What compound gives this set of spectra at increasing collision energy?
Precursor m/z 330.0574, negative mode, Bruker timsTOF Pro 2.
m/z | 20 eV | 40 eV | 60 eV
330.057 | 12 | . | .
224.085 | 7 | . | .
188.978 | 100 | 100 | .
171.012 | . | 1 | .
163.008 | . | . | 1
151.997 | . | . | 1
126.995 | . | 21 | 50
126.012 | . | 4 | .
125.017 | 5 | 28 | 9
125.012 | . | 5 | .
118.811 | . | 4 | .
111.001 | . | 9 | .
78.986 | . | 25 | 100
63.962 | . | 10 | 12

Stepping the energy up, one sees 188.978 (C7H6ClO2S-) lose its lead to 78.986 (CH3O2S-).
Which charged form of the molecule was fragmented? [M-H]-. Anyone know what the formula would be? C14H18ClNO4S. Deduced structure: C1COC(C(C)NC(=O)CS(=O)(=O)c2ccc(Cl)cc2)C1.
